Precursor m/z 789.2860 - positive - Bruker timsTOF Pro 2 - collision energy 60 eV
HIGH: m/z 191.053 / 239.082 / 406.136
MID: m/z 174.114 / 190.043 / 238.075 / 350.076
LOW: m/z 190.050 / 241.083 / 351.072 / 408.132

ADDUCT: [2M+Na]+
FORMULA: C18H23F2N3O2S
PRECURSOR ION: C36H46F4N6NaO4S2+
SMILES: Cc1nn(C(C)(C)C)c(C)c1S(=O)(=O)N1CCCc2ccc(F)c(F)c21
